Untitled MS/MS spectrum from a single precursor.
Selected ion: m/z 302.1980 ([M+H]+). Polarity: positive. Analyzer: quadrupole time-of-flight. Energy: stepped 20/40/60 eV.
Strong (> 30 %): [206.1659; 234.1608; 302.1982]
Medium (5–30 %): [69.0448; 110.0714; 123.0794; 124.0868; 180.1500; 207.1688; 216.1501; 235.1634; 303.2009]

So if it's [M+H]+, the molecule itself is 302.1980 - 1.0073 = 301.1907 Da.
Exam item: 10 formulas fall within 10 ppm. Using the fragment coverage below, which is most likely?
C16H23N5O +1.5 ppm, 82%
C13H24FN5O2 -2.3 ppm, 76%
C14H28N3O2P -4.0 ppm, 50%
Note: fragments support C16H23N5O best. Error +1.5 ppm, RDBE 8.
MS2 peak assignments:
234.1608 C13H20N3O+, loss of C3H4N2
216.1501 C13H18N3+, loss of C3H6N2O
206.1659 C12H20N3+, loss of C4H4N2O
180.1500 C10H18N3+, loss of C6H6N2O
124.0868 C6H10N3+, loss of C10H14N2O
110.0714 C5H8N3+, loss of C11H16N2O
69.0448 C3H5N2+, loss of C13H19N3O
The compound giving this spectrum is N-[3-(cyclohexylmethyl)-1H-pyrazol-5-yl]-2-(1H-imidazol-1-yl)propanamide, C16H23N5O, SMILES CC(C(=O)Nc1cc(CC2CCCCC2)n[nH]1)n1ccnc1.
